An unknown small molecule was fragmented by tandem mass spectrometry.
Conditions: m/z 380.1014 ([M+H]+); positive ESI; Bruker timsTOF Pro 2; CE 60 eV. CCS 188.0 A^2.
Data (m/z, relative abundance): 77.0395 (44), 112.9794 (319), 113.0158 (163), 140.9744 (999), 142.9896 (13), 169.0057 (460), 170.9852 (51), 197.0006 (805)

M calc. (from [M+H]+): 380.1014 - 1.0073 = 379.0941 Da
Mass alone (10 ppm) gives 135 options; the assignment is C17H18ClN3O5, error +1.6 ppm, RDBE 10.
Which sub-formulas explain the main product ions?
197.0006 C9H6ClO3+, loss of C8H13N3O2
170.9852 C7H4ClO3+, loss of C10H15N3O2
169.0057 C8H6ClO2+, loss of C9H13N3O3
140.9744 C6H2ClO2+, loss of C11H17N3O3
113.0158 C6H6Cl+, loss of C11H13N3O5
112.9794 C5H2ClO+, loss of C12H17N3O4
77.0395 C6H5+, loss of C11H14ClN3O5; phenyl
Parts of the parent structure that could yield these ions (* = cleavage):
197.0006 *C(=O)c1cc(Cl)c2c(c1)OCCO2
169.0057 *c1cc(Cl)c2c(c1)OCCO2
In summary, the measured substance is COC1CC(c2nnc(C)o2)N(C(=O)c2cc(Cl)c3c(c2)OCCO3)C1, of composition C17H18ClN3O5.
